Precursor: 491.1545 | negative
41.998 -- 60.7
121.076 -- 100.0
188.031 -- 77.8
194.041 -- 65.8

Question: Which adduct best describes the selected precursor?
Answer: [M+HCOO]-
Question: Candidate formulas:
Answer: C22H21F3N4O3 (-0.6 ppm), C16H29ClF2N4O4S (-0.7 ppm), C19H25ClF6N2O (+0.8 ppm), C20H26F3N2O4P (-4.3 ppm), C15H26F3N4O6P (+4.7 ppm); 120 CHNOPSFCl formulas within 5 ppm
Question: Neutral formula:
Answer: C22H21F3N4O3
Question: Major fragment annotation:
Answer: 41.998 CNO-
Question: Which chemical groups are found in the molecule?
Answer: amide, benzene ring, piperidine, furan, pyrazole, trifluoromethyl
Question: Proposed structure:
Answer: c1(C(F)(F)F)cccc(C(=O)N2CCC(c3cc(C(=O)NCc4ccco4)n[nH]3)CC2)c1
Question: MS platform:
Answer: Orbitrap ID-X
Question: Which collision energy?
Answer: NCE 60
